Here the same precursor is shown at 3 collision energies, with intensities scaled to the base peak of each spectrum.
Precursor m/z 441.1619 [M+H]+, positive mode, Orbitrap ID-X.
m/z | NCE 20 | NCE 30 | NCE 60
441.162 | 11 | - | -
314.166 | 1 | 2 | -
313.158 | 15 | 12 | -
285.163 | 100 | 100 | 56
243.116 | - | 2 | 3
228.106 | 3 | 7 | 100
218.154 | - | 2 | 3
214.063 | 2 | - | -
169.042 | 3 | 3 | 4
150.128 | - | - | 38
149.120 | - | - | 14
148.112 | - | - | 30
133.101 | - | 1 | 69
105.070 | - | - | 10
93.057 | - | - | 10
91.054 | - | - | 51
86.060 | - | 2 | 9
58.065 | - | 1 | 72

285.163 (C14H25N2O2S+) is most intense at low collision energy but is overtaken by 228.106 (C11H18NO2S+) at high collision energy.
{"fragments": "313.158 C15H25N2O3S+; 285.163 C14H25N2O2S+; 228.106 C11H18NO2S+; 150.128 C10H16N+; 149.120 C10H15N+; 148.112 C10H14N+; 133.101 C10H13+; 58.065 C3H8N+", "formula": "C21H29ClN2O4S", "smiles": "CC(C)(Oc1ccc(Cl)cc1)C(=O)NC1C2CC3CC1CC(NS(C)(=O)=O)(C3)C2"}
